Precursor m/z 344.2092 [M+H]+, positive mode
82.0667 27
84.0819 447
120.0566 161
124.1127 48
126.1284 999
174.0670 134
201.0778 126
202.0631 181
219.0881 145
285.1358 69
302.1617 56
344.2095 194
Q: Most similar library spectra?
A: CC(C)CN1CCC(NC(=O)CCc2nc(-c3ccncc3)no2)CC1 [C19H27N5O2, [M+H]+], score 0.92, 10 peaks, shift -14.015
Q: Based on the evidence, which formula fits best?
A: C18H25N5O2
Q: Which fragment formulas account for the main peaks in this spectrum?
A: 285.1358 C15H17N4O2+; 219.0881 C10H11N4O2+; 202.0631 C10H8N3O2+; 201.0778 C10H9N4O+; 174.0670 C9H8N3O+; 126.1284 C8H16N+; 120.0566 C6H6N3+; 84.0819 C5H10N+
Q: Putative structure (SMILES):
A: CC(C)N1CCC(NC(=O)CCc2nc(-c3ccncc3)no2)CC1
Q: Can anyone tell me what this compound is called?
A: N-[1-(propan-2-yl)piperidin-4-yl]-3-[3-(pyridin-4-yl)-1,2,4-oxadiazol-5-yl]propanamide
Q: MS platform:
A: Bruker timsTOF Pro 2
Q: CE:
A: 40 eV
Q: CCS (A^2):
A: 181.0
